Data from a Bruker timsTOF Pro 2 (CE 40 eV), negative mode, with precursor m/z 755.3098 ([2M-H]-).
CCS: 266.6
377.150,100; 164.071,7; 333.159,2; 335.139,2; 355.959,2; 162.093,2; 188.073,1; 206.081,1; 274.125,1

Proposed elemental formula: C22H22N2O4. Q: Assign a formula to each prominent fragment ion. 377.150 C22H21N2O4-, 164.071 C9H10NO2-. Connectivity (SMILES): OC(=O)C(Cc1ccccc1)NC(=O)CC1c2ccccc2C=CN1C(C)=O. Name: 2-[2-(2-acetyl-1,2-dihydroisoquinolin-1-yl)acetamido]-3-phenylpropanoic acid.
